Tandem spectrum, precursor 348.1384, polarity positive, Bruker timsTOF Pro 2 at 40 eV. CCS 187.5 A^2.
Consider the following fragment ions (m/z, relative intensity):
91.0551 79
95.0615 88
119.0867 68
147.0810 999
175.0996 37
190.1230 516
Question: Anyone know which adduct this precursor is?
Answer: [M+H]+
Question: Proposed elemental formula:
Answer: C17H21N3O3S
Question: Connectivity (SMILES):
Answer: CC(C)c1ccc(C(=O)NCCS(=O)(=O)Nc2ccccn2)cc1
